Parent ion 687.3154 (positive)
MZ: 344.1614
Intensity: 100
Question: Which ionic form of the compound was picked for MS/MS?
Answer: [2M+H]+
Question: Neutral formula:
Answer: C18H21N3O4
Question: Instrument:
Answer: Bruker timsTOF Pro 2
Question: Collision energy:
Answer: 20 eV
Question: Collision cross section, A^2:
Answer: 248.6
